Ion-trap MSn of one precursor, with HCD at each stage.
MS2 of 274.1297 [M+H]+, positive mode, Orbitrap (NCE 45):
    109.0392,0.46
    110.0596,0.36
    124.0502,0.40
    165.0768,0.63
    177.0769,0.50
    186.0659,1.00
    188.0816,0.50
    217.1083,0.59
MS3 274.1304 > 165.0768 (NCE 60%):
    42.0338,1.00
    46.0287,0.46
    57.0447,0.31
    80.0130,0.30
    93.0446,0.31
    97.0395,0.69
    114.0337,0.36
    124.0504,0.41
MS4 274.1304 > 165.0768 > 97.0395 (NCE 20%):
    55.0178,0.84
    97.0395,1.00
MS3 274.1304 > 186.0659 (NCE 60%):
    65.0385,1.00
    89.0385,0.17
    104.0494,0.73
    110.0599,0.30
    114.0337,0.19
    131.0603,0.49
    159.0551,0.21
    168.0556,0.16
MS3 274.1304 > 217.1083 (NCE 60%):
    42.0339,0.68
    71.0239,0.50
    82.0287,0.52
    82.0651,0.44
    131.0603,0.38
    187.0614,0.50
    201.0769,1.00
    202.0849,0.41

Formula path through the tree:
C13H16N5O2+ -(C6H7NO)-> C7H9N4O+
C13H16N5O2+ -(C3H8N2O)-> C10H8N3O+
C13H16N5O2+ -(C2H3NO)-> C11H13N4O+
Q: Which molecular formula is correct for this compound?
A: C13H15N5O2
Q: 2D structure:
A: c12ncnc(N3CCC4(CNC(=O)C4)C3)c1c(C)no2
